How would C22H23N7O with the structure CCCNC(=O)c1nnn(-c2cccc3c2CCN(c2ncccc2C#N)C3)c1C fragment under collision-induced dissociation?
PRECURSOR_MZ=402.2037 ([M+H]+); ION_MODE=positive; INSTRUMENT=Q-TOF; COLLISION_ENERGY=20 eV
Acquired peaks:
mz,intensity,formula
120.056,15,C6H6N3+
158.097,23,
170.097,79,
184.076,10,
196.077,11,
243.150,40,
255.150,50,
287.129,10,
289.144,32,
315.125,32,
331.182,14,
332.149,8,C19H18N5O+
332.186,20,
346.203,12,
374.198,38,
402.204,100,C22H24N7O+
CCS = 201.8
